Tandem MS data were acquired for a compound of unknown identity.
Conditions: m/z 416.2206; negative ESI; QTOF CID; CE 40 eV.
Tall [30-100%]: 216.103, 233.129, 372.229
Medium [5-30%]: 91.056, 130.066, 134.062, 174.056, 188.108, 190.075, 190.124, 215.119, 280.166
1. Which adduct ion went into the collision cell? [M-H]-
2. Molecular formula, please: C22H31N3O5
3. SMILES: Cc1ccc(C(=O)NC(C(=O)NC2CCN(C(C(=O)O)C(C)C)C2=O)C(C)C)cc1
